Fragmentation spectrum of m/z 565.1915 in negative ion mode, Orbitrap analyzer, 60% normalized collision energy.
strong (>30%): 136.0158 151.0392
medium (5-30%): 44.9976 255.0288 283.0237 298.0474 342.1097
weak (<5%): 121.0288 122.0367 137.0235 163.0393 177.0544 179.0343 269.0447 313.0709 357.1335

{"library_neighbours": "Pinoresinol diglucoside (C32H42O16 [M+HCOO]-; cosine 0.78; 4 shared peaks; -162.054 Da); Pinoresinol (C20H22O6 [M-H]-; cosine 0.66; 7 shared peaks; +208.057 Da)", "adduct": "[M+HCOO]-", "candidate_formulas": "C16H38ClN8O3PS2 (-0.3 ppm), C26H32O11 (-2.2 ppm), C23H32F3N2O6P (-3.3 ppm); 214 CHNOPSFCl formulas within 5 ppm", "formula": "C26H32O11", "fragments": "342.1097 C19H18O6-; 151.0392 C8H7O3-; 136.0158 C7H4O3-; 44.9976 CHO2-", "class": "Lignans, neolignans and related compounds / Lignan glycosides", "np_class": "Shikimates and Phenylpropanoids; Lignans", "groups": "phenol, alcohol, methoxy, glycoside, benzene ring", "name": "Epipinoresinol-4'-O-|A-D-glucoside", "smiles": "COc1cc(C2OCC3C(c4ccc(OC5OC(CO)C(O)C(O)C5O)c(OC)c4)OCC23)ccc1O", "reported_from": "Cistanche tubulosa, Cistanche phelypaea, Balanophora japonica, Valeriana officinalis, among others"}
